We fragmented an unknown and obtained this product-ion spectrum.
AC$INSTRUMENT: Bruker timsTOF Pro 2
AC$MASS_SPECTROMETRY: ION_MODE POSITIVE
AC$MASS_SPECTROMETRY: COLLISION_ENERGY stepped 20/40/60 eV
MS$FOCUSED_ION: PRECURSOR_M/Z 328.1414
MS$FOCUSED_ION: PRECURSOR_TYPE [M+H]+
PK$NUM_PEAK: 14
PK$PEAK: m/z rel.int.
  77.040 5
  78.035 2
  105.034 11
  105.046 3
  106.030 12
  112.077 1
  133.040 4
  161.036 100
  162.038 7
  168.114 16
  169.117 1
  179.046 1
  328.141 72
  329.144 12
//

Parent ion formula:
C16H18N5O3+
Going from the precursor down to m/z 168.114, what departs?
C8H4N2O2
So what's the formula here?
C16H17N5O3
Unsaturation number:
11
Can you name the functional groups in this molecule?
amide; piperidine; furan; pyrazole
Identify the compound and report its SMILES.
Cc1noc(C2CCN(C(=O)c3cc(-c4ccco4)[nH]n3)CC2)n1
